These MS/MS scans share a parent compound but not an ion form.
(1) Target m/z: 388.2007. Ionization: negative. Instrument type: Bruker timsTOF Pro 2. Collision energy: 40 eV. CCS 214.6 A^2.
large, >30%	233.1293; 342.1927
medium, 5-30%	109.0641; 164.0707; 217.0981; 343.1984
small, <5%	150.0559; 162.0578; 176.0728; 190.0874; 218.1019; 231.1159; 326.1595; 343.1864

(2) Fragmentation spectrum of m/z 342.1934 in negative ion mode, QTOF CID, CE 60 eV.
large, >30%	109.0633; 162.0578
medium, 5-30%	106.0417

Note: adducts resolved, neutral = 343.2025 from 388.2007 as [M+HCOO]-; 343.2007 from 342.1934 as [M-H]-.
1. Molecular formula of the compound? C18H25N5O2
2. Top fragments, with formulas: from the [M+HCOO]- precursor, 342.1927 C18H24N5O2-; 233.1293 C13H17N2O2-; 217.0981 C12H13N2O2-; 164.0707 C9H10NO2-; 109.0641 C7H9O-
3. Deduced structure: CCc1nc(CN2CCN(C(=O)c3ccc(C)c(OC)c3)CC2)n[nH]1
